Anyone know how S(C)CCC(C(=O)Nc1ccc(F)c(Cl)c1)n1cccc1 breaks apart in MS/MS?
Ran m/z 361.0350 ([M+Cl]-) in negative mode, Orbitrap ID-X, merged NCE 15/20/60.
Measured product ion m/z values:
325.0587 / 100%
46.9956 / 21%
66.0343 / 11%
277.0554 / 8%
144.0014 / 2%
